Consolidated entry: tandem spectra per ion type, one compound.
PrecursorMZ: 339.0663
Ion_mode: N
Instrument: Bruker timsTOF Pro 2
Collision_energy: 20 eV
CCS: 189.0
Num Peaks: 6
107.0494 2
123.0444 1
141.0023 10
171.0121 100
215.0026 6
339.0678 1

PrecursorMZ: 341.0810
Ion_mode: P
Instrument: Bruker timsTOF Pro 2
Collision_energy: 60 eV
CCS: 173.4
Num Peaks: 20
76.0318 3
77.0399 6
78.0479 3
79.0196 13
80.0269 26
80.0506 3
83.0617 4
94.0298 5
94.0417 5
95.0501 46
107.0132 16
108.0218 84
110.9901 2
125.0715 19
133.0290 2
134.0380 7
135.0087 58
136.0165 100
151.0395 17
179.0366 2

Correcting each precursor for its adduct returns 340.0736 from 339.0663 as [M-H]-; 340.0737 from 341.0810 as [M+H]+.
formula: C14H16N2O6S
fragments: from the [M-H]- precursor, 215.0026 C8H7O5S-, 171.0121 C7H7O3S-, 141.0023 C6H5O2S-
smiles: CCc1noc(C)c1NS(=O)(=O)c1ccc(OC)c(C(=O)O)c1
